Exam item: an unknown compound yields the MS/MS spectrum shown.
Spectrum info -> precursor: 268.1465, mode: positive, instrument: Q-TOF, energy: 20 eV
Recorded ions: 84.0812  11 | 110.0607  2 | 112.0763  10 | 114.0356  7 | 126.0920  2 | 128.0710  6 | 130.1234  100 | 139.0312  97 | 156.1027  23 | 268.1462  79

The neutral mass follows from [M+H]+ as 268.1465 - 1.0073 = 267.1392 Da.
Mass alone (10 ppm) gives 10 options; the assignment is C13H18FN3O2, error +3.4 ppm, RDBE 6.
Top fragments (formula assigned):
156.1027 C8H14NO2+, loss of C5H5FN2
139.0312 C6H4FN2O+, loss of C7H15NO
130.1234 C7H16NO+, loss of C6H3FN2O
128.0710 C6H10NO2+, loss of C7H9FN2
112.0763 C6H10NO+, loss of C7H9FN2O
84.0812 C5H10N+, loss of C8H9FN2O2
Cleaved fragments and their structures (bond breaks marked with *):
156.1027 *C(=O)N1CCC(COCC)C1
139.0312 *C(=O)Nc1ccncc1F
130.1234 *N1CCC(COCC)C1
128.0710 *OCC1CCN(C(*)=O)C1
Output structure CCOCC1CCN(C(=O)Nc2ccncc2F)C1, formula C13H18FN3O2.
